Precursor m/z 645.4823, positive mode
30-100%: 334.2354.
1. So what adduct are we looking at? [2M+Na]+
2. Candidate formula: C18H33NO3
3. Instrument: Bruker timsTOF Pro 2
4. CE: 60 eV
5. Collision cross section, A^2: 268.2
